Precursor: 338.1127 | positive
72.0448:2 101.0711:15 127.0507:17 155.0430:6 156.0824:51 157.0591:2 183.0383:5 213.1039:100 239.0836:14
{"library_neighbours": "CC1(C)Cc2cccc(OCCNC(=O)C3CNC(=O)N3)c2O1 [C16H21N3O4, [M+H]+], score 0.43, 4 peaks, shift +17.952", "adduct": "[M+H]+", "formula": "C13H15F4N3O3", "precursor_ion": "C13H16F4N3O3+", "rdbe": "6", "smiles": "O=C(CNC(=O)NCCOc1ccc(F)cc1)NCC(F)(F)F", "instrument": "Bruker timsTOF Pro 2", "collision_energy": "20 eV", "ccs": "177.4"}
